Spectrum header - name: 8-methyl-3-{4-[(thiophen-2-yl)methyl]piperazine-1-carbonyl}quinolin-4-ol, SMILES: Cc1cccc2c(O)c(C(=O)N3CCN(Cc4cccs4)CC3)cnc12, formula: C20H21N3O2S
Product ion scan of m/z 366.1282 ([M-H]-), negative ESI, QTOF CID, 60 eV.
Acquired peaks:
129.0586 37
157.0535 100
158.0613 41
171.0697 59
183.0562 4
184.0766 11
185.0486 3
185.0722 4
197.0717 3
199.0886 6
213.0672 16
213.1040 4
225.0677 6
226.0751 7
241.0992 3
268.1096 21
Ion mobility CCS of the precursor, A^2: 195.6
